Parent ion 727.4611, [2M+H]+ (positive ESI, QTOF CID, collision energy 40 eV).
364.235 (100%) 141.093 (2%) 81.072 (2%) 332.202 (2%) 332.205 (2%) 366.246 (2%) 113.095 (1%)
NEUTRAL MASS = 363.2270
FORMULA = C18H29N5O3
FRAGMENTS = 364.235 C18H30N5O3+
RDBE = 7
SMILES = COCCC1(C(=O)N2CCC(N(C)Cc3cc(=O)[nH]c(N)n3)C2)CCC1
